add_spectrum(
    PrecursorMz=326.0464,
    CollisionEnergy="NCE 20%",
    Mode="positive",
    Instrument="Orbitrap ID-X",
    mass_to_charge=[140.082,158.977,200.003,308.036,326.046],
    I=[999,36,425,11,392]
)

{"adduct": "[M+H]+", "formula": "C14H13Cl2N3O2", "precursor_ion": "C14H14Cl2N3O2+", "smiles": "COc1cnc(N(C)C(=O)Cc2c(Cl)cccc2Cl)nc1"}
